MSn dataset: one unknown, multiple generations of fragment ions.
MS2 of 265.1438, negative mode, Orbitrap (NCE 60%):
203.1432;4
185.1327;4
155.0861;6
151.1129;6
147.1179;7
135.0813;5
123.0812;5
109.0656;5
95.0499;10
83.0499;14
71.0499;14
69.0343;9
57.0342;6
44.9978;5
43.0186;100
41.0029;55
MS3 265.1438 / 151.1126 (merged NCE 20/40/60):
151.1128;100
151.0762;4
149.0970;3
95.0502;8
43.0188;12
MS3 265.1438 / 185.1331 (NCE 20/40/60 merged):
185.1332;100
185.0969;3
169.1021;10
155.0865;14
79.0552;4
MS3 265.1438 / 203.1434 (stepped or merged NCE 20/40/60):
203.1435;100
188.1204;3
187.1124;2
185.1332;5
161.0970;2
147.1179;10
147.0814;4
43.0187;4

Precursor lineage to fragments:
C15H21O4-, minus C5H6O3 gives C10H15O-
C15H21O4-, minus CH4O4 gives C14H17-
C15H21O4-, minus CH2O3 gives C14H19O-
- Adduct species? [M-H]-
- What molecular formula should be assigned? C15H22O4
- Top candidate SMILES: C1(C(=C)C(=O)O)CC2(C)C(O)CCC23OC1CC3C
